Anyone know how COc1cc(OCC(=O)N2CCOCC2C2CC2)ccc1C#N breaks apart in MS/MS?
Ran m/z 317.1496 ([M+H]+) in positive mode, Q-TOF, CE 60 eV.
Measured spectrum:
77.0391	54	C6H5+
78.0346	4	C5H4N+
80.0498	4	C5H6N+
82.0657	25	C5H8N+
85.0527	60	C4H7NO+
89.0265	8	C6H3N+
96.0811	4	C6H10N+
98.0604	5	C5H8NO+
102.0343	29	C7H4N+
104.0498	14	C7H6N+
112.0766	5	C6H10NO+
117.0213	100	C7H3NO+
119.0369	5	C7H5NO+
130.0399	4	C9H6O+
132.0450	8	C8H6NO+
134.0604	4	C8H8NO+
CCS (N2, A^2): 184.3
